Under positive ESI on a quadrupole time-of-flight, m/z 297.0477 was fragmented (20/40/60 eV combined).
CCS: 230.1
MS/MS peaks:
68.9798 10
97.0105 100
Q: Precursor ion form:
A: [M+H]+
Q: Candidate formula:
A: C11H12N4O2S2
Q: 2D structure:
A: CC1CC(Sc2nnnn2Cc2cccs2)C(=O)O1
Q: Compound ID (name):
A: 5-methyl-3-({1-[(thiophen-2-yl)methyl]-1H-1,2,3,4-tetrazol-5-yl}sulfanyl)oxolan-2-one
